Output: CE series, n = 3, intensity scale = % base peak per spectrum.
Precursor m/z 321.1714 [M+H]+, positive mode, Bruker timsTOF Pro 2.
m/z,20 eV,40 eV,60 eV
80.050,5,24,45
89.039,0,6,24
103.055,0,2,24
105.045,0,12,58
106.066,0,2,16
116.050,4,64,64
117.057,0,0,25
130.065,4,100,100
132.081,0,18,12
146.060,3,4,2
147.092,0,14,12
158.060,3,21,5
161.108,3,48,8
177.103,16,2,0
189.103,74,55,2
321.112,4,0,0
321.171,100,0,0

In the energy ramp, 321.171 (C19H21N4O+) starts as the base peak and 130.065 (C9H8N+) ends as it.
formula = C19H20N4O
smiles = CN1C(=O)CC(CNCc2cccc(C#N)c2)C1c1ccncc1
